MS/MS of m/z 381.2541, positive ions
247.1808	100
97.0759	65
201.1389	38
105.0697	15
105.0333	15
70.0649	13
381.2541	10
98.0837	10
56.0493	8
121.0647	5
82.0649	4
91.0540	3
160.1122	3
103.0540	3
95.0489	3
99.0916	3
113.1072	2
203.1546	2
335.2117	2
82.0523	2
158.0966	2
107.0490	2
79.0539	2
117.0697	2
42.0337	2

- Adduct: [M+H]+
- What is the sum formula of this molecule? C24H32N2O2
- Identify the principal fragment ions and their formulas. 247.1808 C15H23N2O+, 201.1389 C13H17N2+, 97.0759 C5H9N2+
- Structure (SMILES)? CCOC(CN1CCN(CC(C)C(=O)c2ccccc2)CC1)c1ccccc1
- Assigned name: Eprazinone
- Instrument: Orbitrap ID-X
- Which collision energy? stepped or merged NCE 20/30/60
